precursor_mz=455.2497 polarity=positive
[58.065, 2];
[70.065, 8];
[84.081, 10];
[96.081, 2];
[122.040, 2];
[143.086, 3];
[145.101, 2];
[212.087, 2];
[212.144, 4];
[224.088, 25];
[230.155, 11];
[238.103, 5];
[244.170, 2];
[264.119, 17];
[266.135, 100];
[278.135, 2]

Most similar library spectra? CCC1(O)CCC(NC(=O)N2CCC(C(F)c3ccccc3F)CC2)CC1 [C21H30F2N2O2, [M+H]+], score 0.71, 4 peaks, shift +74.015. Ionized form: [M+H]+. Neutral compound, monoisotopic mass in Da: 454.2420. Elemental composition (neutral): C30H31FN2O. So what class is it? Pyrroles / Substituted pyrroles. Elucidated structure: Fc1ccc(-n2cc(CCCCN3CCC4(CC3)OCc3ccccc34)c3ccccc32)cc1. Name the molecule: Siramesine. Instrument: Orbitrap ID-X. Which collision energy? 45% (normalized).
